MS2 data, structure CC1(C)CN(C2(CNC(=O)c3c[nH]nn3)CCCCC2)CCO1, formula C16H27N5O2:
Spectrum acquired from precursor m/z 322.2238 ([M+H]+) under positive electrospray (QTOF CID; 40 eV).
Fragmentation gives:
95.087(82%)
96.020(35%)
98.098(10%)
113.047(27%)
116.108(100%)
122.097(12%)
125.047(19%)
207.124(11%)
Ion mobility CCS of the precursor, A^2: 177.4
